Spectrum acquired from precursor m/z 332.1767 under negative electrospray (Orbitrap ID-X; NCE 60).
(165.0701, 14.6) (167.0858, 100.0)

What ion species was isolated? [M-H]-
Which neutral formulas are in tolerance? C13H24F5N3O (+0.1 ppm), C21H23N3O (-0.4 ppm), C13H27N5O3S (+1.5 ppm), C8H22F3N9O2 (-2.6 ppm), C10H25F2N5O5 (+4.8 ppm); 13 CHNOPSFCl formulas within 5 ppm
Formula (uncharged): C21H23N3O
IHD? 12
Which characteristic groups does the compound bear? amide; benzene ring; pyrazole
Predicted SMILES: C(=O)(Nc1cc(C)nn1C(C)C)C(c1ccccc1)c1ccccc1
